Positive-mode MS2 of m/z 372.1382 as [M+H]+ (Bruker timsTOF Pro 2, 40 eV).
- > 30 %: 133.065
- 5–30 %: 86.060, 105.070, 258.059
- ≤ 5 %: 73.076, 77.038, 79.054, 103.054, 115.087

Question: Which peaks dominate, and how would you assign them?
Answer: 258.059 C14H12NO2S+, 133.065 C9H9O+, 115.087 C5H11N2O+, 105.070 C8H9+, 86.060 C4H8NO+
Question: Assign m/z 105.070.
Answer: C8H9+
Question: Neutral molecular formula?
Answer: C19H21N3O3S
Question: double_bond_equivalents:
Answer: 11
Question: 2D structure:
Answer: CCc1ccc(C(=O)Nc2sccc2C(=O)N2CCNC(=O)CC2)cc1
